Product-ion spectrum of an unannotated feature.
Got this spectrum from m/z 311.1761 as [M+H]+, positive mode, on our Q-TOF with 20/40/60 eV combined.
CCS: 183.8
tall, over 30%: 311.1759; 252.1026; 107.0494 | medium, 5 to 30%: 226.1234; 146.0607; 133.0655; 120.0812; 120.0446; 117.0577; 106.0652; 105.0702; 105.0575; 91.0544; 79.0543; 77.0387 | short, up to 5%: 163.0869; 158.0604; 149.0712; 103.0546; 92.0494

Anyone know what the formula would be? C19H22N2O2. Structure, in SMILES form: CC(C)NC(=O)c1ccc(NCC2Cc3ccccc3O2)cc1.
